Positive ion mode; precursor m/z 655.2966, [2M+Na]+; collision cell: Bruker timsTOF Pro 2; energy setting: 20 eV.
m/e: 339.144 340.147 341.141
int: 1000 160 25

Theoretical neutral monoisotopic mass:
316.1535
Molecular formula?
C16H20N4O3
From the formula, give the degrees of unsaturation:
9
